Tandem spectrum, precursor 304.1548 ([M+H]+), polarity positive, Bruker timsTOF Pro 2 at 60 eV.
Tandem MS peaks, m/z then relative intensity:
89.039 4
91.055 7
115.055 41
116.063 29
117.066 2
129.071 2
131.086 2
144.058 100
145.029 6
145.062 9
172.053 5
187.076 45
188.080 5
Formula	C17H21NO4
Smiles	CC(C)c1ccc2occ(C(=O)N3CC(O)CC3CO)c2c1
